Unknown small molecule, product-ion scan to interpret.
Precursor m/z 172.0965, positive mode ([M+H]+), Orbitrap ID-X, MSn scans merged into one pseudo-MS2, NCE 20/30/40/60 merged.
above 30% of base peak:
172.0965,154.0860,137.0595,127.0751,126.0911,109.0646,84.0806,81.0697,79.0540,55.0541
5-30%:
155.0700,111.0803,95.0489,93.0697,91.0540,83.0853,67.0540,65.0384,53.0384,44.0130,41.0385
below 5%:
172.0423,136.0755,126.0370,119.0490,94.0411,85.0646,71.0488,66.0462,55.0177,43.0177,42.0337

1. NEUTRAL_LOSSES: H2O (water) to 154.0860; CH2O2 (formic acid (or H2O + CO)) to 126.0911
2. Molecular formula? C8H13NO3
3. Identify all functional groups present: carboxylic acid, lactam
4. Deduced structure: CC1(CCC(=O)O)CCC(=O)N1
5. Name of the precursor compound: 3-(2-methyl-5-oxopyrrolidin-2-yl)propanoic acid
